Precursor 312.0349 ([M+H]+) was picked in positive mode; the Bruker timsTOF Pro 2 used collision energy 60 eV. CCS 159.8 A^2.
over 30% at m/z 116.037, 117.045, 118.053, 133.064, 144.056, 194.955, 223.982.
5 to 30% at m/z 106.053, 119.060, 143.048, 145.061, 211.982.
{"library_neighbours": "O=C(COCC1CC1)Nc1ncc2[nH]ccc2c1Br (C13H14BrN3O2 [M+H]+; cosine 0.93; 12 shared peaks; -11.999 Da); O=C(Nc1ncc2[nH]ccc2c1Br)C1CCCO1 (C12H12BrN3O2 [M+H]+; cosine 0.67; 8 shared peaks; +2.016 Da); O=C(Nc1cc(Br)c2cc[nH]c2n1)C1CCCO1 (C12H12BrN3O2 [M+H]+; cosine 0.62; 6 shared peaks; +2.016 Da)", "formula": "C12H14BrN3O2", "fragments": "194.955 C7H4BrN2+, 144.056 C8H6N3+, 116.037 C7H4N2+", "rdbe": "7", "name": "N-{4-bromo-1H-pyrrolo[2,3-c]pyridin-5-yl}-2-(propan-2-yloxy)acetamide", "smiles": "C(=O)(COC(C)C)Nc1ncc2[nH]ccc2c1Br"}
